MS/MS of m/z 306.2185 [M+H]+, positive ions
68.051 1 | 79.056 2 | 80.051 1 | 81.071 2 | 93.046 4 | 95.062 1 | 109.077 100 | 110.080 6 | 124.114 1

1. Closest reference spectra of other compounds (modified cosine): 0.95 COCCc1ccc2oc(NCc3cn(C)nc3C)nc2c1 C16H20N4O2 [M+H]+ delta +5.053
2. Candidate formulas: C17H27N3O2 (+2.9 ppm), C12H28ClN7 (+5.7 ppm), C10H24FN9O (+8.0 ppm), C14H31N3O2S (-8.1 ppm), C12H25F2N7 (-8.9 ppm); 9 CHNOPSFCl formulas within 10 ppm
3. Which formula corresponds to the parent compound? C17H27N3O2
4. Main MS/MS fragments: 93.046 C5H5N2+
5. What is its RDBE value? 6
6. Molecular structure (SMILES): CCC1(CC)C(OCC)CC1N(C)C(=O)c1ccnc(C)n1
7. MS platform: Bruker timsTOF Pro 2
8. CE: 60 eV
9. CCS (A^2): 183.7
